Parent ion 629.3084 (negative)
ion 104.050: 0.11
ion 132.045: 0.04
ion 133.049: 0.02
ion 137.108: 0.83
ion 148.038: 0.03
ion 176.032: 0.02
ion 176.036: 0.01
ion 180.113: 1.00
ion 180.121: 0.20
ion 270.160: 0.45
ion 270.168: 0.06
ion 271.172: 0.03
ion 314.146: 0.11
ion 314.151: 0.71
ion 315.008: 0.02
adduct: [2M-H]-
formula: C17H21N3O3
precursor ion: C34H41N6O6-
rdbe: 9
groups: carboxylic acid, amide, benzene ring, pyrazole
smiles: Cn1nc(C(C)(C)C)cc1C(=O)NCc1cccc(C(=O)O)c1
name: 3-{[(3-tert-butyl-1-methyl-1H-pyrazol-5-yl)formamido]methyl}benzoic acid
instrument: Bruker timsTOF Pro 2
collision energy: 60 eV
ccs: 260.7
